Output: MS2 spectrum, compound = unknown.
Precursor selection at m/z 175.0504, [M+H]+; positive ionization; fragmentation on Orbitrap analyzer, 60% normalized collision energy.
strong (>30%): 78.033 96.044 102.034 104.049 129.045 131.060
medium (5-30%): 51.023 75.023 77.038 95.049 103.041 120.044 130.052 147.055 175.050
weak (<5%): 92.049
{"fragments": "147.055 C8H7N2O+; 131.060 C8H7N2+; 129.045 C8H5N2+", "neutral_losses": "CO (carbon monoxide) to 147.055, CO2 (carbon dioxide) to 131.060, CH2O2 (formic acid (or H2O + CO)) to 129.045", "formula": "C9H6N2O2", "rdbe": "8", "smiles": "O=C(O)c1ccnc2ccncc12"}
